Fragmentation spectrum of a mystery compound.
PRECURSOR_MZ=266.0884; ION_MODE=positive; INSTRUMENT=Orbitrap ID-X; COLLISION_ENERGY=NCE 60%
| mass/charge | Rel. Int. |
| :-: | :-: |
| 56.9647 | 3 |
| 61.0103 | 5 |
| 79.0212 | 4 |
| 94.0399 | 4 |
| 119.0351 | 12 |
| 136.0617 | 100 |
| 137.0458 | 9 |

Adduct [M+H]+ -> M = 266.0884 - 1.0073 = 265.0811 Da
Within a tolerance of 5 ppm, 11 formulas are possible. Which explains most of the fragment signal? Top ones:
C10H11N5O4 +0.1 ppm, 91%
C8H13F2N5OS +0.9 ppm, 89%
C10H19NO3S2 +1.8 ppm, 13%
C11H7N9 -5.0 ppm, 85%
Equal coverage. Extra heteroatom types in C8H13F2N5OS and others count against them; C10H11N5O4 stands (+0.1 ppm, RDBE 8).
Assigned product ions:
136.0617 C5H6N5+, loss of C5H6O4; protonated adenine
119.0351 C5H3N4+, loss of C5H9NO4
Likely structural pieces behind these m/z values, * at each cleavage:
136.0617 *n1cnc2c(N)ncnc21
119.0351 *c1ncnc2c1ncn2*
What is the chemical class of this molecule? Imidazopyrimidines / Purines and purine derivatives
Answer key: Adenosine dialdehyde (C10H11N5O4); SMILES Nc1ncnc2c1ncn2C(C=O)OC(C=O)CO
The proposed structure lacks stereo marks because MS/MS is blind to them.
